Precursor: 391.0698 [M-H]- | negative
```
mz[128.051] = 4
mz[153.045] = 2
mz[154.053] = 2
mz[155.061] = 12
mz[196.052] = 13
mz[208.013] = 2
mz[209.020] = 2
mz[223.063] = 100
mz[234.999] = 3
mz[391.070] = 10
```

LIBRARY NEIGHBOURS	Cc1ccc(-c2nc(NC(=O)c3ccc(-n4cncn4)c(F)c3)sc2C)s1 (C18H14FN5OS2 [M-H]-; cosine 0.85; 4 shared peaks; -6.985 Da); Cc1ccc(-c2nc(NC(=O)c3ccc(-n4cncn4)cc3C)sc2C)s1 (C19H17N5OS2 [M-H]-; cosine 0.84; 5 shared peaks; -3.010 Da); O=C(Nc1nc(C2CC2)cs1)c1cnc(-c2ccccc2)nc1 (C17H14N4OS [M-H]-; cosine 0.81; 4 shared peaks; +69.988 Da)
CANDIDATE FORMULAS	C15H19F2N2O4PS (-0.1 ppm), C15H21Cl2F3O4 (+0.5 ppm), C21H22Cl2OS (+0.6 ppm), C20H16N4OS2 (+1.3 ppm), C18H7F3N8 (+6.4 ppm); 203 CHNOPSFCl formulas within 10 ppm
FORMULA	C20H16N4OS2
SMILES	Cc1ccc(-c2nc(NC(=O)c3ccccc3-c3cncnc3)sc2C)s1
NAME	N-[5-methyl-4-(5-methylthiophen-2-yl)-1,3-thiazol-2-yl]-2-(pyrimidin-5-yl)benzamide
INSTRUMENT	Bruker timsTOF Pro 2
COLLISION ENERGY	40 eV
CCS	199.9
